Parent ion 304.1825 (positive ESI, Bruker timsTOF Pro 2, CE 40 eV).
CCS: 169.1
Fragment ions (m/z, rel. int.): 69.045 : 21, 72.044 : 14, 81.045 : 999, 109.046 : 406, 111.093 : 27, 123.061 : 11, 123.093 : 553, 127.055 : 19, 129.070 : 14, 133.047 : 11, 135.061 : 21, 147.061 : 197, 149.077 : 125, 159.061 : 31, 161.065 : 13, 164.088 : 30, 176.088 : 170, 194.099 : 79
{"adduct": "[M+H]+", "neutral_mass": "303.1747", "precursor_ion": "C17H23FN3O+", "fragments": "194.099 C11H13FNO+, 176.088 C11H11FN+, 164.088 C10H11FN+, 159.061 C11H8F+, 149.077 C10H10F+, 147.061 C10H8F+, 109.046 C7H6F+, 81.045 C4H5N2+", "diagnostic_ions": "109.046 = fluorobenzyl", "formula": "C17H22FN3O", "rdbe": "8", "groups": "alcohol; tertiary amine; benzene ring; pyrrolidine; imidazole; aryl fluoride", "smiles": "CC(C)n1ccnc1CN1CC(O)CC1c1ccc(F)cc1"}
